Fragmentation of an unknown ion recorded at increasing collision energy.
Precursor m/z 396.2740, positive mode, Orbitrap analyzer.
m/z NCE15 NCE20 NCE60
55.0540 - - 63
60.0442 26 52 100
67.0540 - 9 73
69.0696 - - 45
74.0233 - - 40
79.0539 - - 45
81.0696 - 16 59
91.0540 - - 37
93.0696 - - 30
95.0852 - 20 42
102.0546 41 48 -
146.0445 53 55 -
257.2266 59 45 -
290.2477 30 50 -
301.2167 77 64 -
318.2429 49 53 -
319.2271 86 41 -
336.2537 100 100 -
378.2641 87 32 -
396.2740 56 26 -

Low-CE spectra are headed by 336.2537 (C20H34NO3+); high-CE spectra are headed by 60.0442 (C2H6NO+).
Precursor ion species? [M+H-2H2O]+. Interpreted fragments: 378.2641 C22H36NO4+; 336.2537 C20H34NO3+; 319.2271 C20H31O3+; 318.2429 C20H32NO2+; 301.2167 C20H29O2+; 290.2477 C19H32NO+; 146.0445 C5H8NO4+; 102.0546 C4H8NO2+. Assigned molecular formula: C22H41NO7. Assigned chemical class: Fatty Acyls / Fatty acids and conjugates. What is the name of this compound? Fumifungin. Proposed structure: CCCCCCC(O)CCCCCCC=CC(O)C(OC(C)=O)C(O)C(N)C(=O)O. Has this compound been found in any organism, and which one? Aspergillus fumigatus.
